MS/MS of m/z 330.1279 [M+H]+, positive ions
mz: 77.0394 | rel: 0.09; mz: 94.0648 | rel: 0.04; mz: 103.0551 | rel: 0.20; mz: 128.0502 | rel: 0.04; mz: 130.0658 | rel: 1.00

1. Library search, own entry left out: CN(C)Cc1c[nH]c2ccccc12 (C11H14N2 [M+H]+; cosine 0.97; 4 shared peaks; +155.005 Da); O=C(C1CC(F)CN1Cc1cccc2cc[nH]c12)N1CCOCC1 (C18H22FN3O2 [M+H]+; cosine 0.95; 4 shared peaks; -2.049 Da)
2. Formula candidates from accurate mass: C13H22ClF2NO4 (+0.2 ppm), C17H19N3O2S (+2.5 ppm), C14H21Cl2N5 (+9.8 ppm); 56 CHNOPSFCl formulas within 10 ppm
3. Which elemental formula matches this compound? C17H19N3O2S
4. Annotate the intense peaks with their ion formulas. 130.0658 C9H8N+, 128.0502 C9H6N+, 77.0394 C6H5+
5. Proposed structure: CC12CCC(=O)N1C(C(=O)NCc1cc3ccccc3[nH]1)CS2
6. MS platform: Bruker timsTOF Pro 2
7. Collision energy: 60 eV
